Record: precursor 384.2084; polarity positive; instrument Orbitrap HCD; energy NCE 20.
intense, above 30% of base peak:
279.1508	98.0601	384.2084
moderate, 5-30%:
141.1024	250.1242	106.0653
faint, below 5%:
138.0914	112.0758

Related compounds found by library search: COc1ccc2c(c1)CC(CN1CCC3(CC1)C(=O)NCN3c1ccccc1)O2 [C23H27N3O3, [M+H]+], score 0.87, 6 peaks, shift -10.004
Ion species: [M+H]+
Composition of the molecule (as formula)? C22H26FN3O2
So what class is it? Organoheterocyclic compounds / Azaspirodecane derivatives
NP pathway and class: Alkaloids; Tryptophan alkaloids; Carboline alkaloids
Structural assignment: N1(CCCOc2ccc(F)cc2)CCC2(CC1)C(=O)NCN2c1ccccc1
Best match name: Spiramide
